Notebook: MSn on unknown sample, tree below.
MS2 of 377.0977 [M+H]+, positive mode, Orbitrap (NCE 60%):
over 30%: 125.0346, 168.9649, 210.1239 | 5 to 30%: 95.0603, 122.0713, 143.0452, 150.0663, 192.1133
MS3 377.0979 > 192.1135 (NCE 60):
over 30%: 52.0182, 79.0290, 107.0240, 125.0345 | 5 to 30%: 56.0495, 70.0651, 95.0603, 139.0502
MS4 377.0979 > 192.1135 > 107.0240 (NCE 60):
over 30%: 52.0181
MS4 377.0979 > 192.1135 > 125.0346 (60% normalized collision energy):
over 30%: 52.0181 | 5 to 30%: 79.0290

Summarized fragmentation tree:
C17H22BrN4O+ -(C7H8BrN)-> C10H14N3O+ -(C5H11N)-> C5H3N2O+
formula	C17H21BrN4O
smiles	c1cc(Br)ccc1CNC(=O)c1cn2c(n1)CN(CCC)CC2
name	N-[(4-BROMOPHENYL)METHYL]-7-PROPYL-5H,6H,7H,8H-IMIDAZO[1,2-A]PYRAZINE-2-CARBOXAMIDE
